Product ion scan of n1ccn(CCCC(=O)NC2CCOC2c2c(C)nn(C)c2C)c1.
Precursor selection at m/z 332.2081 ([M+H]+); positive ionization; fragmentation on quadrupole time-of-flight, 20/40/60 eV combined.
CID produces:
111.0923, int 112 "C6H11N2+"
123.0924, int 330 "C7H11N2+"
126.0556, int 153 "C6H8NO2+"
137.0715, int 146 "C7H9N2O+"
137.1081, int 104 "C8H13N2+"
149.1081, int 137 "C9H13N2+"
154.0868, int 861 "C8H12NO2+"
179.1187, int 169 "C10H15N2O+"
222.1244, int 273 "C11H16N3O2+"
234.1607, int 134 "C13H20N3O+"
264.1711, int 999 "C14H22N3O2+"
332.2088, int 580 "C17H26N5O2+"
